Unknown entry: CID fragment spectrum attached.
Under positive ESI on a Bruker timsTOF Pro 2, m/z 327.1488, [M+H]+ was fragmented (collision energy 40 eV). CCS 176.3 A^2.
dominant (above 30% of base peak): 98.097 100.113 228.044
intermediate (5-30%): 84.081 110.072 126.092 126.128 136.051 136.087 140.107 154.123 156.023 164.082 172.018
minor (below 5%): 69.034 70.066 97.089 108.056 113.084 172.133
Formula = C14H22N4O3S
Name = 1-(azepan-1-yl)-2-[(5-cyclopropyl-1H-1,2,4-triazol-3-yl)sulfonyl]propan-1-one
Smiles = C1CCCN(C(=O)C(C)S(=O)(=O)c2n[nH]c(C3CC3)n2)CC1
